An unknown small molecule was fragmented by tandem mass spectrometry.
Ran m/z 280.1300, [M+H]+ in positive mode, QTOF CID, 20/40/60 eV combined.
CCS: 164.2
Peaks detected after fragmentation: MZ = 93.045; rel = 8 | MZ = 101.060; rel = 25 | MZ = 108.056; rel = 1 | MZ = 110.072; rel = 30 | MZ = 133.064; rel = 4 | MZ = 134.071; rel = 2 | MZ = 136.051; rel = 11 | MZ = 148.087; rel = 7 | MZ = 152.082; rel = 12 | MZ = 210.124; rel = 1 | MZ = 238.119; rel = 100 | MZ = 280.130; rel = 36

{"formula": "C13H17N3O4", "rdbe": "7", "groups": "amide, pyridine", "smiles": "CC(=O)Nc1ncccc1NC(=O)C1OCCOC1C"}
